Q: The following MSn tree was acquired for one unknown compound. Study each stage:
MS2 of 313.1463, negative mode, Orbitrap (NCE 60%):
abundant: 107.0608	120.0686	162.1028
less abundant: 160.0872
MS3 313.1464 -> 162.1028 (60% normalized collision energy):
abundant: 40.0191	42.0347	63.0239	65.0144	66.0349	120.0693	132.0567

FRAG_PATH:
C17H18FN4O- -(C8H6FNO)-> C9H12N3-
{"adduct": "[M-H]-", "formula": "C17H19FN4O", "smiles": "O=C(NCc1ccc(F)cc1)N1CCn2nc(C3CC3)cc2C1"}
